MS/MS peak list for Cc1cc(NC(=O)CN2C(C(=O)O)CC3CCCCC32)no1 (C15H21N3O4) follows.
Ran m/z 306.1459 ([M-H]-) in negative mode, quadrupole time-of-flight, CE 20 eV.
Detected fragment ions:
306.146 [100] <C15H20N3O4->; 97.040 [93] <C4H5N2O->; 180.103 [42] <C10H14NO2->; 208.097 [13] <C11H14NO3->
207.113 [4] <C11H15N2O2->; 164.108 [3] <C10H14NO->
Collision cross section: 185.7
